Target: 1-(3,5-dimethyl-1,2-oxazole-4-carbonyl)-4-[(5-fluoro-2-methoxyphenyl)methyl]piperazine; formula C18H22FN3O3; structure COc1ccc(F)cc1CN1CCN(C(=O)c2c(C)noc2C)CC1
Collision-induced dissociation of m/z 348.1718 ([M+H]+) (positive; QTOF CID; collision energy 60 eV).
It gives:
139.0557 5 C8H8FO+
111.0598 4 C7H8F+
109.0452 100 C7H6F+
89.0388 2 C7H5+
83.0294 21 C5H4F+
